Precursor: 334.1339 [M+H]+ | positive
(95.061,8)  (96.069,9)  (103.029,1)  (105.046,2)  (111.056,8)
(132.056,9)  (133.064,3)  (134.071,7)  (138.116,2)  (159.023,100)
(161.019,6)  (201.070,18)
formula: C15H19N5O2S
fragments: 201.070 C8H13N2O2S+; 134.071 C7H8N3+; 132.056 C7H6N3+; 96.069 C5H8N2+; 95.061 C5H7N2+
smiles: Cc1nn(C(C)C)c(C)c1S(=O)(=O)N(C)c1cc(C#N)ccn1
instrument: Bruker timsTOF Pro 2
collision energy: 40 eV
ccs: 180.5
